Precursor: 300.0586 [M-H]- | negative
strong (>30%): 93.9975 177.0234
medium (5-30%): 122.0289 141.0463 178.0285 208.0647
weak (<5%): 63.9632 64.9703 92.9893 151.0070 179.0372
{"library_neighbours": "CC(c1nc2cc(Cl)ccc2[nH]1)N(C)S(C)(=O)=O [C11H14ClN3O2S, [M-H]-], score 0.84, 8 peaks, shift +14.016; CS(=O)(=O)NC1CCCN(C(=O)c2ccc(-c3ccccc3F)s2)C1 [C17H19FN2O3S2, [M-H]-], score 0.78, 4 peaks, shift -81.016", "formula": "C12H16ClN3O2S", "fragments": "208.0647 C10H11ClN3-; 177.0234 C9H6ClN2-; 141.0463 C9H5N2-; 122.0289 C3H8NO2S-; 93.9975 CH4NO2S-", "smiles": "CCS(=O)(=O)N(C)C(C)c1nc2cc(Cl)ccc2[nH]1", "instrument": "Bruker timsTOF Pro 2", "collision_energy": "40 eV"}
